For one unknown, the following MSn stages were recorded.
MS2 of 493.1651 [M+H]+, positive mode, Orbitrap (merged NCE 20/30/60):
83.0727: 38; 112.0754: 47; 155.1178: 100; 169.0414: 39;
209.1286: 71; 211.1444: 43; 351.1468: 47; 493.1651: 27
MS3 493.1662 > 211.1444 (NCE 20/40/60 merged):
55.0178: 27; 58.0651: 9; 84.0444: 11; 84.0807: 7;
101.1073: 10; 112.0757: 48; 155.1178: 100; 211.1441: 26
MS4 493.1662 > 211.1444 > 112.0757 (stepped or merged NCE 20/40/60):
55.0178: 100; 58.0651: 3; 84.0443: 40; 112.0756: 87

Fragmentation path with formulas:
C25H31Cl2N2O4+ -(C14H12Cl2O2)-> C11H19N2O2+ -(C5H9NO)-> C6H10NO+
{"formula": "C25H30Cl2N2O4", "smiles": "C(=O)(C(C)Oc1ccc(Cl)cc1C)N1CCCN(C(=O)C(C)Oc2ccc(Cl)cc2C)CC1"}
